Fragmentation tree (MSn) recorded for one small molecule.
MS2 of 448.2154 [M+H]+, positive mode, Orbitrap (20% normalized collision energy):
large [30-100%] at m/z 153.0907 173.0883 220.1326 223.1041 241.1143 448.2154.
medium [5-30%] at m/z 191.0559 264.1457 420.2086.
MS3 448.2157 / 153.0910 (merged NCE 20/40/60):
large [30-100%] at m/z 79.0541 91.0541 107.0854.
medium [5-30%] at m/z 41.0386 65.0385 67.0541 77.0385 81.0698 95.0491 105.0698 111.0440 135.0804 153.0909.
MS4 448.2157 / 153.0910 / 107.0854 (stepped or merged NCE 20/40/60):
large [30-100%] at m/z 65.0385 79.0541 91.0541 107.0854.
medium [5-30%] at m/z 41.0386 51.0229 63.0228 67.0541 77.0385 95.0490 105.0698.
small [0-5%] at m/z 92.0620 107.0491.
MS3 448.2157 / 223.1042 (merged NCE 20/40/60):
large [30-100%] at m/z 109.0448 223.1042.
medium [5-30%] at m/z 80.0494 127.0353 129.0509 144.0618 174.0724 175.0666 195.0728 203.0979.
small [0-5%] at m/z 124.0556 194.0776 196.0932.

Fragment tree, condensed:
C22H28F2N5O3+, minus C13H15F2N5O gives C9H13O2+, minus CH2O2 gives C8H11+
Q: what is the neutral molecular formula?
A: C22H27F2N5O3
Q: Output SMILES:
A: CC(F)(F)c1ccc(Cn2cc(CCNC(=O)C34CCC(C(=O)O)(CC3)CC4)nn2)nc1
